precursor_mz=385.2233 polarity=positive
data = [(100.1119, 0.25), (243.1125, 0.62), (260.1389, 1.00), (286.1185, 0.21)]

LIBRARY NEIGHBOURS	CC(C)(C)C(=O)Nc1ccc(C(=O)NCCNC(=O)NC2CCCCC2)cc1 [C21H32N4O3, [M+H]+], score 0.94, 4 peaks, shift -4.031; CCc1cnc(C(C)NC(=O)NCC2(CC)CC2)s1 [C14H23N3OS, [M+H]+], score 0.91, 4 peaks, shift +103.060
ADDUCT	[M+H]+
FORMULA	C21H28N4O3
FRAGMENTS	260.1389 C14H18N3O2+; 243.1125 C14H15N2O2+; 100.1119 C6H14N+
GROUPS	urea; benzene ring
SMILES	CCOc1ccc(-c2ccc(=O)n(CCNC(=O)NC3CCCCC3)n2)cc1
INSTRUMENT	Orbitrap ID-X
COLLISION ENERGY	NCE 20
